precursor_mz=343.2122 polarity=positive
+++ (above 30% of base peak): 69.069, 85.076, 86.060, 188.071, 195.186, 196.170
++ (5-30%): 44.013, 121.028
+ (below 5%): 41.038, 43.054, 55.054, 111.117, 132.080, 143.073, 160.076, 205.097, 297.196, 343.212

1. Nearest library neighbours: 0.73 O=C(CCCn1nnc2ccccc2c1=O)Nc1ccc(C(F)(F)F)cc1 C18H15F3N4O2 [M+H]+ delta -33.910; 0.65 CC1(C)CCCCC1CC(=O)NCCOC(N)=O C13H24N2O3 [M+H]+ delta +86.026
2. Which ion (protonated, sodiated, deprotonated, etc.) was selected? [M+H]+
3. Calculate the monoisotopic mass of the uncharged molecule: 342.2056
4. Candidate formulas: C19H26N4O2 (-1.9 ppm), C11H28ClFN8O (-2.7 ppm), C13H31ClN4O4 (+4.5 ppm); 18 CHNOPSFCl formulas within 5 ppm
5. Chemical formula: C19H26N4O2
6. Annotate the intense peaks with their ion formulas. 196.170 C12H22NO+, 132.080 C9H10N+, 86.060 C4H8NO+, 69.069 C5H9+, 55.054 C4H7+, 44.013 CH2NO+
7. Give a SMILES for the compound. C1CC(C)C(C)C(NC(=O)CCCn2nnc3ccccc3c2=O)C1
8. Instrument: Orbitrap ID-X
9. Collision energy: merged NCE 15/20/60
